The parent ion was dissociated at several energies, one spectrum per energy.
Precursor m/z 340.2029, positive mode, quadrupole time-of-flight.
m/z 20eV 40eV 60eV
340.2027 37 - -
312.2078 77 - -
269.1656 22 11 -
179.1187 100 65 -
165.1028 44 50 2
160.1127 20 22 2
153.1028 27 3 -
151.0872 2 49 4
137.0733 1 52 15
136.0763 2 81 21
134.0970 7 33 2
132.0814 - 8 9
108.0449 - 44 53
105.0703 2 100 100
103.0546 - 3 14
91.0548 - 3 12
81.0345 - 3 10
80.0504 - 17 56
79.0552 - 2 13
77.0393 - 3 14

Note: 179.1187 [C10H15N2O+] is the top peak at low CE, replaced by 105.0703 [C8H9+] once the energy is high.
1. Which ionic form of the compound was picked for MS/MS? [M+H]+
2. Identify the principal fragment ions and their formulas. 312.2078 C19H26N3O+, 269.1656 C17H21N2O+, 179.1187 C10H15N2O+, 165.1028 C9H13N2O+, 160.1127 C11H14N+, 153.1028 C8H13N2O+, 151.0872 C8H11N2O+, 137.0733 C7H9N2O+
3. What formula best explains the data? C20H25N3O2
4. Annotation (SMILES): CCOc1cccc(CN2CCCNC(=O)C2Cc2ccccc2)n1
